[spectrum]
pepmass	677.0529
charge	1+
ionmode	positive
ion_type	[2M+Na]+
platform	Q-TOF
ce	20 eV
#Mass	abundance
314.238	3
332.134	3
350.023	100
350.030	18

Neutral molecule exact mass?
327.0331
Elemental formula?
C11H14BrN5O2
Exercise: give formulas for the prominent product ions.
350.023 C11H14BrN5NaO2+
